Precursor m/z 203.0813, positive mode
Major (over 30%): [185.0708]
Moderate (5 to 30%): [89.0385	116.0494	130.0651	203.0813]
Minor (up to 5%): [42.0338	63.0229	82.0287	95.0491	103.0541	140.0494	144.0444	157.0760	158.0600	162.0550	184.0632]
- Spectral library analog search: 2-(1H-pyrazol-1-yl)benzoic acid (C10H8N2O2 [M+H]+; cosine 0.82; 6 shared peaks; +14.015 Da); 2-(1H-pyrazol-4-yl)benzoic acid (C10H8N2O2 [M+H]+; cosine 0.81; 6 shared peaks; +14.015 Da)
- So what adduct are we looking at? [M+H]+
- Which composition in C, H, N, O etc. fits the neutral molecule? C11H10N2O2
- What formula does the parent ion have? C11H11N2O2+
- Which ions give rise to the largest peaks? 185.0708 C11H9N2O+, 95.0491 C6H7O+, 89.0385 C7H5+
- What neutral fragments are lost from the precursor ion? H2O (water) to 185.0708
- Proposed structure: Cc1ccn(-c2ccccc2C(=O)O)n1
- Name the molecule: 2-(3-methyl-1H-pyrazol-1-yl)benzoic acid
- Instrument: Orbitrap ID-X, MSn scans merged into one pseudo-MS2
- Collision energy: NCE 15/20/30/40/45/60 merged
